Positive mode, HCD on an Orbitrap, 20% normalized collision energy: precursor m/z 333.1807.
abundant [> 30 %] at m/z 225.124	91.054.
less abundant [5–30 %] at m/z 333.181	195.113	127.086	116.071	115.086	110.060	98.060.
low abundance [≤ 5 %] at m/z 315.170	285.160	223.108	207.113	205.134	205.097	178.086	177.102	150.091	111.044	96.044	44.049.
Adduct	[M+H]+
Precursor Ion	C18H25N2O4+
Diagnostic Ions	91.054 = benzyl/tropylium
Formula	C18H24N2O4
Groups	amide, benzene ring
Smiles	NC(=O)CC1CN(C(=O)C2(OCc3ccccc3)CCOCC2)C1
